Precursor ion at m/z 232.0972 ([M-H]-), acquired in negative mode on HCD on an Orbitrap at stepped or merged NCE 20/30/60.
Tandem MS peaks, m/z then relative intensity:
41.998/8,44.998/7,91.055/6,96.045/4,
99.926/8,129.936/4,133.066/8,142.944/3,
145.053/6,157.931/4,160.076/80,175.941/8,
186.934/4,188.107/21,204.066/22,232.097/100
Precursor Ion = C13H14NO3-
Diagnostic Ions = 41.998 = cyanate
Formula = C13H15NO3
Rdbe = 7
Smiles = Cc1cccc(C(=O)NC2(C(=O)O)CCC2)c1
